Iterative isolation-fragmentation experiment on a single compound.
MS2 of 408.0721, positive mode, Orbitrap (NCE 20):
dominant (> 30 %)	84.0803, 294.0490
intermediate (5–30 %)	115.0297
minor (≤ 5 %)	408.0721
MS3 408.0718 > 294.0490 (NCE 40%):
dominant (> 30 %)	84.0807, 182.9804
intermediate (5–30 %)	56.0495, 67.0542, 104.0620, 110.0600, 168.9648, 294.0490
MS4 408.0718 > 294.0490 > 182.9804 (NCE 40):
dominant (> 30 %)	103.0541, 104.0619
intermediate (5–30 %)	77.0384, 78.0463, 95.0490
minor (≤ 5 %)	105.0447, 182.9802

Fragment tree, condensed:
C18H20BrFN3O2+ -(C4H3FN2O)-> C14H17BrNO+ -(C6H9NO)-> C8H8Br+
1. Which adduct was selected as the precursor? [M+H]+
2. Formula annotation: C18H19BrFN3O2
3. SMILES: O=C(CCc1ccccc1Br)N1CCC(Oc2ncc(F)cn2)CC1
